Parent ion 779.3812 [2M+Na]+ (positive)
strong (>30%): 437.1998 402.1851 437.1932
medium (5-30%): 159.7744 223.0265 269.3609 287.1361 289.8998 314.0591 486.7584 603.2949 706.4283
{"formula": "C23H26N2O3", "groups": "amide; lactam; benzene ring; piperidine", "smiles": "Cc1ccc(OC2CCN(C(=O)CN3C(=O)CCc4ccccc43)CC2)cc1", "instrument": "Bruker timsTOF Pro 2", "collision_energy": "60 eV", "ccs": "275.4"}
